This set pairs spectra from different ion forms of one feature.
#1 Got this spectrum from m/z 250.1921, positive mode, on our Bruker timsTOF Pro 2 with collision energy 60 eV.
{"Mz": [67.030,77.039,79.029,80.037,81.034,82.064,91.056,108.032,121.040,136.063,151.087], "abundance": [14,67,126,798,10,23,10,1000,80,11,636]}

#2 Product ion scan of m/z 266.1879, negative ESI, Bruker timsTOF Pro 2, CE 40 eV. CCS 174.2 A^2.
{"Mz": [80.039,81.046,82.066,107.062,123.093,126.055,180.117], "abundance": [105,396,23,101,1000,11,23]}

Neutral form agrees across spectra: 267.1954 from 250.1921 as [M+H-H2O]+; 267.1952 from 266.1879 as [M-H]-.
FORMULA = C14H25N3O2
FRAGMENTS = from the [M-H]- precursor, 123.093 C7H11N2-, 107.062 C6H7N2-, 81.046 C4H5N2-, 80.039 C4H4N2-
SMILES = CCCC(C)(O)CNC(=O)c1cc(CC(C)C)n[nH]1
